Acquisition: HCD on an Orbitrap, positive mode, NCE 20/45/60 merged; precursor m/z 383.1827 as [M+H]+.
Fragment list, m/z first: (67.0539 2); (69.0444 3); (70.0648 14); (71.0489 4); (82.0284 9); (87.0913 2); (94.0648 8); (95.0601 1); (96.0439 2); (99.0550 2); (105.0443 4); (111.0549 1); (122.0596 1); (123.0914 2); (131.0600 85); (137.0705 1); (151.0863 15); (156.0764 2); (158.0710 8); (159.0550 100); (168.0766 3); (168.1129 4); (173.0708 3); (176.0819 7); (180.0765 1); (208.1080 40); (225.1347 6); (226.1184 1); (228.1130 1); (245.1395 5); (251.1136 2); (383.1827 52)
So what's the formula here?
C19H22N6O3
Q: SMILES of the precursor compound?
Cn1c(N2CCC(NC(=O)Cc3cn4ccccc4n3)C2)cc(=O)n(C)c1=O
